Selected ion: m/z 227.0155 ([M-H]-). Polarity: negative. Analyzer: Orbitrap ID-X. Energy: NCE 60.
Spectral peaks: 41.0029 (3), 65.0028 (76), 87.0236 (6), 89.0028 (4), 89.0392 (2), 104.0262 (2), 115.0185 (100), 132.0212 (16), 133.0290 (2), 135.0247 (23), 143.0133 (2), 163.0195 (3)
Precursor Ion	C10H5F2O4-
Fragments	163.0195 C9H4FO2-, 135.0247 C8H4FO-, 132.0212 C8H4O2-, 115.0185 C8H3O-, 87.0236 C7H3-
Formula	C10H6F2O4
Rdbe	7
Groups	carboxylic acid; benzene ring; furan
Smiles	O=C(O)c1cc2ccc(OC(F)F)cc2o1
